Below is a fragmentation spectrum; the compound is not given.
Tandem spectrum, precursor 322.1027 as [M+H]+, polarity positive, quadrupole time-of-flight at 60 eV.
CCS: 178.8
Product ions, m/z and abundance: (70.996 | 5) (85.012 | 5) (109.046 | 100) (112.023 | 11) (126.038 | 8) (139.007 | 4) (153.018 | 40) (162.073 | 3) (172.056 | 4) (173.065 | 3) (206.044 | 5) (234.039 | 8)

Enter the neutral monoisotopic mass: 321.0947
What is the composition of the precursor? C15H17FN3O2S+
What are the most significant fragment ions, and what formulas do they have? 234.039 C12H9FNOS+, 206.044 C11H9FNS+, 109.046 C7H6F+
m/z 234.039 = C12H9FNOS+
What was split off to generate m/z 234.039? C3H8N2O
Which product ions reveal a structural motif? 109.046 = fluorobenzyl
Give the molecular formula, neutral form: C15H16FN3O2S
RDB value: 9
List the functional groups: amide, benzene ring, thiazole, aryl fluoride
Compound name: 2-({2-[(4-fluorophenyl)methyl]-4-methyl-1,3-thiazol-5-yl}formamido)propanamide
Give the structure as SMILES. Cc1nc(Cc2ccc(F)cc2)sc1C(=O)NC(C)C(N)=O
